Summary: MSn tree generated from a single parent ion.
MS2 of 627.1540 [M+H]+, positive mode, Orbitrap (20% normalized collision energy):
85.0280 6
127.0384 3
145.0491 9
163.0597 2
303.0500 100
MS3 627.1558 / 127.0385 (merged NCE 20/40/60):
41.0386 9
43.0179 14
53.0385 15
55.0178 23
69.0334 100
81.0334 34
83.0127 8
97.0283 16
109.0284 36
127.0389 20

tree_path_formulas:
C27H31O17+, minus C21H24O14 gives C6H7O3+
Formula	C27H30O17
Class	Flavonoids / Flavonoid glycosides
Smiles	O=c1c(OC2OC(CO)C(OC3OC(CO)C(O)C(O)C3O)C(O)C2O)c(-c2ccc(O)c(O)c2)oc2cc(O)cc(O)c12
Reported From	Prunus persica, Prunus dulcis, Prunus avium
